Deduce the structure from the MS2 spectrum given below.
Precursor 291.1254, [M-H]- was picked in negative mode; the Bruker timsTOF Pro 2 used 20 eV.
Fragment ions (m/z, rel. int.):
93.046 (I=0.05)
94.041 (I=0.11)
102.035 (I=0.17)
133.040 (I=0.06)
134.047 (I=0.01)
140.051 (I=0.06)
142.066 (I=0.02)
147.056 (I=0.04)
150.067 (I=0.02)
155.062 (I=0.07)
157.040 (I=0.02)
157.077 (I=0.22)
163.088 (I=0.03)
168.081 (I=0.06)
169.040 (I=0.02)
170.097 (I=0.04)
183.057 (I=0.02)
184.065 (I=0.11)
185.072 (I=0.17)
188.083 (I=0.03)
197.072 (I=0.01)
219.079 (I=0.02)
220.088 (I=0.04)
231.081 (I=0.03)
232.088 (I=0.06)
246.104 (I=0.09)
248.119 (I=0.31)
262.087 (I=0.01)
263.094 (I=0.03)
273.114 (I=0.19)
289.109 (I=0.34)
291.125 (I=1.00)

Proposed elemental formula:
C17H16N4O
Structure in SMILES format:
N#Cc1cccc(C2(NC(=O)CCc3cnccn3)CC2)c1
